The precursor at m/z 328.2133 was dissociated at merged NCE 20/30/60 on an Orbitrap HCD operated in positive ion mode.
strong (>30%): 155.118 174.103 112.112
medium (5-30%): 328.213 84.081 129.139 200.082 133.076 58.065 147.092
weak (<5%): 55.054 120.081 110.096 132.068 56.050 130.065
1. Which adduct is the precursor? [M+H]+
2. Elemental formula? C18H25N5O
3. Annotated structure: CCN1CCC(NC(=O)Nc2ccnn2-c2ccccc2C)CC1
